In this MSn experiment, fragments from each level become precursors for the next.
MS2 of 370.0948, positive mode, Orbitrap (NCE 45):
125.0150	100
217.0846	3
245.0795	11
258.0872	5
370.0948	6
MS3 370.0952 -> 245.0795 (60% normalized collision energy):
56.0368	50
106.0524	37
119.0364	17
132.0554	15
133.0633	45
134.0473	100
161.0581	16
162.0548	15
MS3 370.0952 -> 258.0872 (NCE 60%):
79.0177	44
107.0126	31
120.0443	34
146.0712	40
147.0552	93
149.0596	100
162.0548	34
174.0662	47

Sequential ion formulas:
C19H17ClN3O3+ -(C7H6Cl)-> C12H11N3O3+
C19H17ClN3O3+ -(C6H5Cl)-> C13H12N3O3+
{"adduct": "[M+H]+", "formula": "C19H16ClN3O3", "smiles": "O=c1c(NCc2ccccc2Cl)nccn1-c1ccc2c(c1)OCCO2", "name": "3-{[(2-chlorophenyl)methyl]amino}-1-(2,3-dihydro-1,4-benzodioxin-6-yl)-1,2-dihydropyrazin-2-one"}
